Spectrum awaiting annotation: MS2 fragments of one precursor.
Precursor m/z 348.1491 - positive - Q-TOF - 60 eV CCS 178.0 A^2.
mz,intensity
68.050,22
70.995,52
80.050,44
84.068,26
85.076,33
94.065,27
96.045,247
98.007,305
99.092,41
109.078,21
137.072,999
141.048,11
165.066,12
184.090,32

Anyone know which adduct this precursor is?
[M+H]+
Q: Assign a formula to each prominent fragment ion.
137.072 C7H9N2O+, 98.007 C4H4NS+, 96.045 C5H6NO+
Molecular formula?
C16H21N5O2S
Which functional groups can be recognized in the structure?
amide, tertiary amine, piperazine, thiazole, pyrimidine
Best-matching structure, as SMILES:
Cc1nc(C)c(CC(=O)N2CCN(Cc3cscn3)CC2)c(=O)[nH]1
Compound:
2,6-dimethyl-5-(2-oxo-2-{4-[(1,3-thiazol-4-yl)methyl]piperazin-1-yl}ethyl)-3,4-dihydropyrimidin-4-one
